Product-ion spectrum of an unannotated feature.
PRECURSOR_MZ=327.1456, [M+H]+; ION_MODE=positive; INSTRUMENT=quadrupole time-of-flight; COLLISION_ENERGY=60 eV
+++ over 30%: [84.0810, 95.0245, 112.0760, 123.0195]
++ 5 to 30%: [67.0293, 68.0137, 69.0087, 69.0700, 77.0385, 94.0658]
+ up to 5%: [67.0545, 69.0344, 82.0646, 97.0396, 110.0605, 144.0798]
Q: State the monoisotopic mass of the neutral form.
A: 326.1379
Q: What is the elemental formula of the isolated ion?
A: C17H19N4O3+
Q: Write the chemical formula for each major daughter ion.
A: 123.0195 C5H3N2O2+; 112.0760 C6H10NO+; 95.0245 C4H3N2O+; 94.0658 C6H8N+; 84.0810 C5H10N+; 77.0385 C6H5+; 69.0700 C5H9+; 67.0293 C3H3N2+
Q: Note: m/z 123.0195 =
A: C5H3N2O2+
Q: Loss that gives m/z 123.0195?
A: C12H16N2O
Q: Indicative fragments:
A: 84.0810 = tetrahydropyridinium (piperidine type); 77.0385 = phenyl
Q: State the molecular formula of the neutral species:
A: C17H18N4O3
Q: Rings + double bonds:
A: 11
Q: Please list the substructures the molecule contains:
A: amide; benzene ring; piperidine
Q: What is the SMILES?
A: O=C(Nc1ccccc1)C1CCCN(C(=O)c2ccc(=O)[nH]n2)C1
